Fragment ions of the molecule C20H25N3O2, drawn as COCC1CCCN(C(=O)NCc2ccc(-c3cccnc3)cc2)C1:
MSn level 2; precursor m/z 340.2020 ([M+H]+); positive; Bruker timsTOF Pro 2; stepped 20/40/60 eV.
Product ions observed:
Small (below 5%): 102.055
Medium (5-30%): 98.097 [C6H12N+], 167.073 [C12H9N+], 156.102 [C8H14NO2+]
Large (above 30% of base peak): 211.087 [C13H11N2O+], 340.203 [C20H26N3O2+], 169.089 [C12H11N+], 168.081 [C12H10N+], 130.123 [C7H16NO+]
Ion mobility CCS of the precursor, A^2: 198.7
